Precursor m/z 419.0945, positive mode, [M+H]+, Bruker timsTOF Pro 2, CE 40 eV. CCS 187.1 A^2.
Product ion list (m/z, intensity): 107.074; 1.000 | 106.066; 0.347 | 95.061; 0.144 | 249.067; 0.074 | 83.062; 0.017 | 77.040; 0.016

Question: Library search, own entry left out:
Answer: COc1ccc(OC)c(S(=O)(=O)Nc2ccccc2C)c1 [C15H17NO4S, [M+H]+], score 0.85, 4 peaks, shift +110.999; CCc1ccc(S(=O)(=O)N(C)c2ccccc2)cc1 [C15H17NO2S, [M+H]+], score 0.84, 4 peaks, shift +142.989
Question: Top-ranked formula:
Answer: C19H19ClN4O3S
Question: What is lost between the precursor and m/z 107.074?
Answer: C12H11ClN3O3S
Question: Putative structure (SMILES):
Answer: Cc1n[nH]cc1CNC(=O)c1cc(S(=O)(=O)N(C)c2ccccc2)ccc1Cl
Question: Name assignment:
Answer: 2-chloro-5-[methyl(phenyl)sulfamoyl]-N-[(3-methyl-1H-pyrazol-4-yl)methyl]benzamide
